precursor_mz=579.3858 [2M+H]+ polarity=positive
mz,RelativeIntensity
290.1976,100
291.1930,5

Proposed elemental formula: C15H23N5O. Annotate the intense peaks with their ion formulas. 290.1976 C15H24N5O+. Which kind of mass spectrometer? Bruker timsTOF Pro 2. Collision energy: 20 eV. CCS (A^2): 271.9.
